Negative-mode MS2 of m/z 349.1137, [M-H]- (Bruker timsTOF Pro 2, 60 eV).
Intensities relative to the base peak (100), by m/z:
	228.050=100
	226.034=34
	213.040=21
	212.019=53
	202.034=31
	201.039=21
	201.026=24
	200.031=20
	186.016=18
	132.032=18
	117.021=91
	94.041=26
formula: C14H13F3N8
smiles: FC(F)(F)c1nc(N2CCN(c3cccnn3)CC2)c2nc[nH]c2n1
